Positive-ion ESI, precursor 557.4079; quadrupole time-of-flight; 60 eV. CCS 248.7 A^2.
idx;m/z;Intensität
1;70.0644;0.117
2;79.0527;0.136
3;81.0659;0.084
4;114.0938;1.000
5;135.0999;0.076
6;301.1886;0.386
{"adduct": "[2M+H]+", "formula": "C16H26N2O2", "smiles": "O=C(NC1CCCC(C2CC2)C1)NC1CC2CCC1O2"}
